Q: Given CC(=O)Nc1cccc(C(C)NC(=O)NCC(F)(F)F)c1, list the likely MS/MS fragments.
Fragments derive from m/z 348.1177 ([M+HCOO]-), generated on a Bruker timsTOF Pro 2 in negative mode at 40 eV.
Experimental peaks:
tall [30-100%]	203.083 177.104 160.077
medium [5-30%]	161.075 135.093 134.061 103.995
short [0-5%]	124.003 118.067 78.016
CCS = 176.0
